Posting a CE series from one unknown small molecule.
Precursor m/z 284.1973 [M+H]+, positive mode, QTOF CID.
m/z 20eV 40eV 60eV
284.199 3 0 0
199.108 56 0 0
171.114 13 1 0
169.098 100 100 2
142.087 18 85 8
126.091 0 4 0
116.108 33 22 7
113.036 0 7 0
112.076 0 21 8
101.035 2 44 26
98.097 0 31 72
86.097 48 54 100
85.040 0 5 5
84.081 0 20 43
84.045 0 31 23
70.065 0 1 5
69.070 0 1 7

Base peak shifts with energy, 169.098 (C8H13N2O2+) first, then 86.097 (C5H12N+) at the top of the ramp.
1. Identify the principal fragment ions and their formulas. 199.108 C9H15N2O3+; 171.114 C8H15N2O2+; 169.098 C8H13N2O2+; 142.087 C7H12NO2+; 116.108 C6H14NO+; 112.076 C6H10NO+; 101.035 C3H5N2O2+; 98.097 C6H12N+
2. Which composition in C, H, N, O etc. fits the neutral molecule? C14H25N3O3
3. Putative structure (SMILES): CC1CN(C(=O)NCC(=O)N2CCCCC2)CC(C)O1
